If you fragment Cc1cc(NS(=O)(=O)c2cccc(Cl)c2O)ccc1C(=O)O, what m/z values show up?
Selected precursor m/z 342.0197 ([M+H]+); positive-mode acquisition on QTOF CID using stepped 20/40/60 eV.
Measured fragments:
77.038|0.038 <C6H5+>,104.047|0.029,105.057|0.045 <C7H7N+>,106.065|0.202 <C7H8N+>,107.072|0.212
133.052|0.196 <C8H7NO+>,134.060|0.727 <C8H8NO+>,151.063|1.000 <C8H9NO2+>,152.072|0.024 <C8H10NO2+>
Ion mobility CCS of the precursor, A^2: 172.2
